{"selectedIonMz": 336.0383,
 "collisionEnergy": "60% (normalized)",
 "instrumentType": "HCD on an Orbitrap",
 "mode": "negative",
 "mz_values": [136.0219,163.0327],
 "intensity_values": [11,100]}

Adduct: [M+Cl]-
Formula: C15H12FN3OS
Smiles: c1cc(C)cc2sc(NC(=O)Nc3ccc(F)cc3)nc12
